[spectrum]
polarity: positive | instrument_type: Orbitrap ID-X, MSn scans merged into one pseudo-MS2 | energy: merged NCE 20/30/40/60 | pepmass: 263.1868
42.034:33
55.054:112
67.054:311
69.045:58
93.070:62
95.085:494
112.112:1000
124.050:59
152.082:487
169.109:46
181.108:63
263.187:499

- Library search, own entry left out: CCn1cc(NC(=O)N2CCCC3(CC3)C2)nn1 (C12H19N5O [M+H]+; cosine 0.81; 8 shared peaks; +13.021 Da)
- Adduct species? [M+H-H2O]+
- Give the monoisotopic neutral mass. 280.1899
- Possible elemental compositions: C14H24N4O2 (+0.6 ppm), C11H25FN4O3 (-3.5 ppm), C9H25ClN8 (+3.6 ppm)
- Assigned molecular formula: C14H24N4O2
- Seeing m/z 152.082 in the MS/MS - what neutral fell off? C7H13N
- SMILES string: CCc1nn(C)cc1NC(=O)NCC1(O)CCCCC1
